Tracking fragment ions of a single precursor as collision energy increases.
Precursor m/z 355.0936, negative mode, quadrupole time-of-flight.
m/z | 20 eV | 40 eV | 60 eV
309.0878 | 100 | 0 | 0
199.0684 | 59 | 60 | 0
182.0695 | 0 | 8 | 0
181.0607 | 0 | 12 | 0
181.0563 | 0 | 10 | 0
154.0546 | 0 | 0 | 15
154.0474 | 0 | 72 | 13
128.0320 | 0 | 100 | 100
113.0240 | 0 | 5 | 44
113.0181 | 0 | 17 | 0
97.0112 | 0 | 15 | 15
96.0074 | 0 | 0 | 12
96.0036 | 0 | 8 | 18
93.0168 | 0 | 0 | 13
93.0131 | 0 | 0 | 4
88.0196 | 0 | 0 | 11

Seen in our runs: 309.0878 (C15H15F2N2OS-) tops the low-energy scan, 128.0320 (C6H4F2N-) tops the high-energy scan.
{"adduct": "[M+HCOO]-", "fragments": "309.0878 C15H15F2N2OS-; 199.0684 C9H9F2N2O-; 154.0474 C8H6F2N-; 128.0320 C6H4F2N-; 97.0112 C5H5S-; 96.0036 C5H4S-; 88.0196 C6H2N-", "formula": "C15H16F2N2OS", "smiles": "CC(Nc1ccc(F)c(F)c1)C(=O)NCCc1cccs1"}
